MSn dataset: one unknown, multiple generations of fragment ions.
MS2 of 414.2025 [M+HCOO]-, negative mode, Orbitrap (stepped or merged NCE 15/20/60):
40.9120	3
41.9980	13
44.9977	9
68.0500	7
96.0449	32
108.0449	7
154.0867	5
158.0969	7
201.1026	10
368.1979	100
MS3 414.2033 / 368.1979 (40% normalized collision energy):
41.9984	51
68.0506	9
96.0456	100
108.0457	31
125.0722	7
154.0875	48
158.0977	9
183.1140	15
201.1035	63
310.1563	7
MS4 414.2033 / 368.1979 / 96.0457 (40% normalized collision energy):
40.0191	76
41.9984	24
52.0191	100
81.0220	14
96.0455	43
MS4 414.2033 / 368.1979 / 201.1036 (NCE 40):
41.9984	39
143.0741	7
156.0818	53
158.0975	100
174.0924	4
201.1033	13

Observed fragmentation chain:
C22H28N3O5-, minus CH2O2 gives C21H26N3O3-, minus C16H20N2O2 gives C5H6NO-
C22H28N3O5-, minus CH2O2 gives C21H26N3O3-, minus C9H13NO2 gives C12H13N2O-
formula	C21H27N3O3
smiles	CCc1cccc2c(CC(=O)N3CCC4(CC3)NC(=O)C(CC)O4)c[nH]c12
